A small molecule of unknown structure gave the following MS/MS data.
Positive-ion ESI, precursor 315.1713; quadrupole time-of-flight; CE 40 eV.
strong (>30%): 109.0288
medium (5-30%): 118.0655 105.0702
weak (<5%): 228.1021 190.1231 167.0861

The [M+H]+ assignment implies a neutral mass of 315.1713 - 1.0073 = 314.1640 Da.
Candidates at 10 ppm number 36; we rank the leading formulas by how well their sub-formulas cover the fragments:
C18H22N2O3 +3.1 ppm, 100%
C12H23N6O2P +6.4 ppm, 100%
C11H19FN8O2 +8.0 ppm, 100%
Fragment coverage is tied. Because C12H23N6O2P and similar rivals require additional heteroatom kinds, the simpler C18H22N2O3 is chosen (+3.1 ppm; RDBE 9).
Peak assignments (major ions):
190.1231 C12H16NO+, loss of C6H7NO2
118.0655 C8H8N+, loss of C10H15NO3
109.0288 C6H5O2+, loss of C12H18N2O
105.0702 C8H9+, loss of C10H14N2O3
These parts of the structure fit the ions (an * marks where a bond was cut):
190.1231 *Cc1ccccc1CN1CCOCC1
118.0655 *Cc1ccccc1CN*
109.0288 *C(=O)c1occc1C
105.0702 *Cc1ccccc1C*
ID: Cc1ccoc1C(=O)NCc1ccccc1CN1CCOCC1  FORMULA: C18H22N2O3
